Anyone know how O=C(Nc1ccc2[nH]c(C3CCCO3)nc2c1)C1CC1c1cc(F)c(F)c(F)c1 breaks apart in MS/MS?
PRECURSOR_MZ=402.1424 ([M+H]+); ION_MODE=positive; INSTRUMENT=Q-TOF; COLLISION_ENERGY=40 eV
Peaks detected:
mz: 173.095 185.095 186.102 204.113 212.082 332.100 345.108 358.117 371.124 372.132 384.132 402.143
int: 15 28 22 7 10 30 14 11 13 42 100 100
annotation: - - [C11H12N3+] [C11H14N3O+] [C12H10N3O+] [C17H13F3N3O+] - [C19H15F3N3O+] [C20H16F3N3O+] [C20H17F3N3O+] [C21H17F3N3O+] [C21H19F3N3O2+]
